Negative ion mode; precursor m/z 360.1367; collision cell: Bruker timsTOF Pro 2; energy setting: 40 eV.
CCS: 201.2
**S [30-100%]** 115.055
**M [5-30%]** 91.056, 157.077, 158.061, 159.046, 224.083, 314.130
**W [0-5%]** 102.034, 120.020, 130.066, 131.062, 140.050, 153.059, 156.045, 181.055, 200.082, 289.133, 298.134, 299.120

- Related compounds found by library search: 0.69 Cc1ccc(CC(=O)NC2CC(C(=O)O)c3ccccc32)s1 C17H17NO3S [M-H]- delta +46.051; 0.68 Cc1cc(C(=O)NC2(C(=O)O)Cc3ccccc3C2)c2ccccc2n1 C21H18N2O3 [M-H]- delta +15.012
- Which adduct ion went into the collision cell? [M-H]-
- Neutral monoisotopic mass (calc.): 361.1426
- Which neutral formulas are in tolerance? C15H25Cl2N5O (+1.0 ppm), C21H19N3O3 (+3.7 ppm), C16H28ClN3S2 (+7.4 ppm), C15H30Cl2FNOS (+8.5 ppm), C12H27NO9S (+9.2 ppm); 78 CHNOPSFCl formulas within 10 ppm
- Which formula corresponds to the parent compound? C21H19N3O3
- Give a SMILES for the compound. O=C(NC1(C(=O)O)Cc2ccccc2C1)c1cnn(Cc2ccccc2)c1
